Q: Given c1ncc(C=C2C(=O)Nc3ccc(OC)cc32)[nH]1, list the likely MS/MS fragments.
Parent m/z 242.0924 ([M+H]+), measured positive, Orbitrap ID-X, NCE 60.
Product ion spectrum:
199.0743 999
171.0792 804 C10H9N3+
226.0616 385 C12H8N3O2+
170.0714 274 C10H8N3+
227.0695 273 C12H9N3O2+
185.0711 266 C11H9N2O+
158.0600 120 C10H8NO+
144.0681 117
172.0632 111
119.0602 71
198.0664 67 C11H8N3O+
107.0489 63 C7H7O+
200.0583 49
210.0666 43 C12H8N3O+
181.0636 39
160.0394 35 C9H6NO2+
